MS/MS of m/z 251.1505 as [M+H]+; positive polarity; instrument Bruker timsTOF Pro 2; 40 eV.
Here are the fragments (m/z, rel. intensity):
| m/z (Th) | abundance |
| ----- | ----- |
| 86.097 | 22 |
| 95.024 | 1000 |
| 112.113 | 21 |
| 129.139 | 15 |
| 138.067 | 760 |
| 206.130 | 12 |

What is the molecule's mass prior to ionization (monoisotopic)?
250.1430
Determine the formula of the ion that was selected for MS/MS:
C12H19N4O2+
Which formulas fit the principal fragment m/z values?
138.067 C6H8N3O+; 95.024 C4H3N2O+
Deduce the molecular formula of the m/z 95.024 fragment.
C4H3N2O+
Neutral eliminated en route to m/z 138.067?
C6H11NO
Which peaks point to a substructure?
86.097 = leucine/isoleucine immonium
Molecular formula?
C12H18N4O2
Degree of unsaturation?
6
Functional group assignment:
amide; lactam; piperazine; pyrazole
Which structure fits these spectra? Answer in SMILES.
CC(C)CC1C(=O)NCCN1C(=O)c1cn[nH]c1
